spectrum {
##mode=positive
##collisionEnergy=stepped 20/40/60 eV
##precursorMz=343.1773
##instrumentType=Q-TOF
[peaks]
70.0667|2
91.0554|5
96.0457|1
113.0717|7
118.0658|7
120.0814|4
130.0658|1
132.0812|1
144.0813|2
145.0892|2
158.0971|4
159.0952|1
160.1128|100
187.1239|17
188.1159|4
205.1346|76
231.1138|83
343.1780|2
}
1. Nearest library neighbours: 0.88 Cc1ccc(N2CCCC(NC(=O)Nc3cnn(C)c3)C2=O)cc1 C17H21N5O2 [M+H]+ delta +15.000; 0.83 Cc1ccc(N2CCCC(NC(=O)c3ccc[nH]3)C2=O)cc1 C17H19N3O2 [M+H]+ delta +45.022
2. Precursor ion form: [M+H]+
3. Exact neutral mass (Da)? 342.1692
4. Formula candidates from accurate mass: C18H22N4O3 (+2.4 ppm), C14H26F3N2O2P (+4.7 ppm), C12H23N8O2P (+5.5 ppm); 46 CHNOPSFCl formulas within 10 ppm
5. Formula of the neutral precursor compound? C18H22N4O3
6. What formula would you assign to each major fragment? 231.1138 C13H15N2O2+; 205.1346 C12H17N2O+; 187.1239 C12H15N2+; 160.1128 C11H14N+; 113.0717 C5H9N2O+
7. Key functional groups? lactam; urea; benzene ring
8. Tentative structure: Cc1ccc(N2CCCC(NC(=O)NCc3cc(C)on3)C2=O)cc1
9. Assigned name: 3-[(5-methyl-1,2-oxazol-3-yl)methyl]-1-[1-(4-methylphenyl)-2-oxopiperidin-3-yl]urea
